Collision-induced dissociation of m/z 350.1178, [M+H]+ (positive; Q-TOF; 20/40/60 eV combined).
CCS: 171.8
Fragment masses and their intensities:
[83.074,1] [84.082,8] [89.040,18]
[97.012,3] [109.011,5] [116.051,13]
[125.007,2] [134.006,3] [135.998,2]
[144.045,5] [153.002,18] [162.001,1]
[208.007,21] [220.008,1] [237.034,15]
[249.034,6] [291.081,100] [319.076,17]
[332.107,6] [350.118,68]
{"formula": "C16H19N3O4S", "smiles": "c1(-c2ccno2)ccccc1S(=O)(=O)N1CCCC(C(=O)NC)C1"}
